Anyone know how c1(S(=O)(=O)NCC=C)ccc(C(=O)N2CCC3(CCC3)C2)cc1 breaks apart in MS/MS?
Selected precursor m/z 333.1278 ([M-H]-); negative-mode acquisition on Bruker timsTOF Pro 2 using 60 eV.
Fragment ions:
92.0250 26 C6H4O-, 120.0109 35 C3H6NO2S-, 186.0863 20, 186.0927 20 C12H12NO-, 201.1025 100, 202.0862 49, 229.1364 24
Ion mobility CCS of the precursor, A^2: 186.8
